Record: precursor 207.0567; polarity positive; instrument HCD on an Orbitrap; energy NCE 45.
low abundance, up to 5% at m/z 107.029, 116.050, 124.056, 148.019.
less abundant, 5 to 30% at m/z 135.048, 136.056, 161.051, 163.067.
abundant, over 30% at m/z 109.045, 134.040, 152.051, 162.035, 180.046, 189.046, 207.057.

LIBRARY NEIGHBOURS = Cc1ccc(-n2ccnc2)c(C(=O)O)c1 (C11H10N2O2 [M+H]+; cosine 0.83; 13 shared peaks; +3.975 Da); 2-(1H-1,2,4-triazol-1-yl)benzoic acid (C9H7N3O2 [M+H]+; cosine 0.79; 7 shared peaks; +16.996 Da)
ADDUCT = [M+H]+
CANDIDATE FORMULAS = C11H11O2P (-1.2 ppm), C10H7FN2O2 (+1.3 ppm), C12H11ClO (-2.0 ppm), C5H10F4N2S (-3.2 ppm); 6 CHNOPSFCl formulas within 5 ppm
FORMULA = C10H7FN2O2
PRECURSOR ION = C10H8FN2O2+
DIAGNOSTIC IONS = 109.045 = fluorobenzyl
GROUPS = carboxylic acid, benzene ring, imidazole, aryl fluoride
SMILES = c1cncn1-c1ccc(F)cc1C(=O)O
